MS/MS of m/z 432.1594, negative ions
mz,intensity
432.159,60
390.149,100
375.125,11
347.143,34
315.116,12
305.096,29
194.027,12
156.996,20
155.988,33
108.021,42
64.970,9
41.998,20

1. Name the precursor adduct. [M-H]-
2. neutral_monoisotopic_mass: 433.1671
3. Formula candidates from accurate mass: C21H27N3O5S (-1.1 ppm), C18H25F2N3O7 (+1.4 ppm), C13H29ClFN7O4S (-1.7 ppm), C23H29Cl2N3O (-4.8 ppm); 84 CHNOPSFCl formulas within 5 ppm
4. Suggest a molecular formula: C21H27N3O5S
5. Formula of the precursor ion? C21H26N3O5S-
6. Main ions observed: 390.149 C19H24N3O4S-; 347.143 C18H23N2O3S-; 315.116 C17H19N2O2S-; 305.096 C15H17N2O3S-; 41.998 CNO-
7. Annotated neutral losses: C2H2O (ketene) to 390.149
8. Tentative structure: COc1ccc(-c2c(C)noc2NC(C)=O)cc1S(=O)(=O)NCCC1=CCCCC1
9. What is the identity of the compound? N-[4-(3-{[2-(CYCLOHEX-1-EN-1-YL)ETHYL]SULFAMOYL}-4-METHOXYPHENYL)-3-METHYL-1,2-OXAZOL-5-YL]ACETAMIDE
10. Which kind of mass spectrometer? Orbitrap ID-X
11. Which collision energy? NCE 20/30/60 merged
